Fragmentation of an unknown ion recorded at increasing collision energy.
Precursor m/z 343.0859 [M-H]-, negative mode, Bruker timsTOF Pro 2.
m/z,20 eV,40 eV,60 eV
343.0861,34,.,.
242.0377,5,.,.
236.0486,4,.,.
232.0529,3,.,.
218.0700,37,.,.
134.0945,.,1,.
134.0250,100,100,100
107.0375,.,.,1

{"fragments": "218.0700 C11H10N2O3-, 134.0250 C7H4NO2-", "formula": "C18H17ClN2O3", "smiles": "O=C1CCC(C(=O)Nc2ccccc2OCc2cccc(Cl)c2)N1"}
